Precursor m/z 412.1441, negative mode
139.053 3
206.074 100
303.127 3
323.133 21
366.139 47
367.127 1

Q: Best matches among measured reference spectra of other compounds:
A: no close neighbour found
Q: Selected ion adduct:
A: [M+HCOO]-
Q: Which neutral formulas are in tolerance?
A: C18H23ClFN3O2 (-1.1 ppm), C12H26N5O4PS (+4.3 ppm), C16H22ClF4N3 (+5.6 ppm), C9H24F3N7OS2 (+6.3 ppm); 73 CHNOPSFCl formulas within 10 ppm
Q: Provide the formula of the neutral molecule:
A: C18H23ClFN3O2
Q: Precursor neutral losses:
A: CH2O2 (formic acid from the adduct) to 366.139
Q: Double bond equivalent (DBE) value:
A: 8
Q: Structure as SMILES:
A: NC(=O)N1CCCC1C(=O)NCC1(c2cccc(Cl)c2F)CCCC1
Q: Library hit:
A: (2S)-N2-{[1-(3-chloro-2-fluorophenyl)cyclopentyl]methyl}pyrrolidine-1,2-dicarboxamide
Q: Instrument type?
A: Bruker timsTOF Pro 2
Q: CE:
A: 20/40/60 eV combined
Q: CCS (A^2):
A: 189.3
